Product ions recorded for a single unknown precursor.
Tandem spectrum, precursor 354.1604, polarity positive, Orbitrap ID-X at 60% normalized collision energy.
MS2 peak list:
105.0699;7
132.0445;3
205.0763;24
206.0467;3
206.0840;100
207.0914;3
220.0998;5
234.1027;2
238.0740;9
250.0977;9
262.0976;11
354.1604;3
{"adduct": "[M+H]+", "formula": "C23H19N3O", "smiles": "O=C(NCCc1ccccc1)c1cc(-c2cccnc2)nc2ccccc12"}
